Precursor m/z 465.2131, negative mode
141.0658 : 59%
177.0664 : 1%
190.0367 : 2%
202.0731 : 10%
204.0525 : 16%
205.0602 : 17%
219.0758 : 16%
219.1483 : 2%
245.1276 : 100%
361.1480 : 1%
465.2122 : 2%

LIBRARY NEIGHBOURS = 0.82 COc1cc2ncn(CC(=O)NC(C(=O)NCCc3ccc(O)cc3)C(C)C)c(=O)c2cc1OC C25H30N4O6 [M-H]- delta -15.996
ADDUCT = [M-H]-
FORMULA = C25H30N4O5
PRECURSOR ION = C25H29N4O5-
FRAGMENTS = 245.1276 C14H17N2O2-; 219.0758 C11H11N2O3-; 205.0602 C10H9N2O3-; 204.0525 C10H8N2O3-; 141.0658 C6H9N2O2-
SMILES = COc1cc2ncn(CC(=O)NC(C(=O)NCCc3ccccc3)C(C)C)c(=O)c2cc1OC
INSTRUMENT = Orbitrap ID-X
COLLISION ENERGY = NCE 30
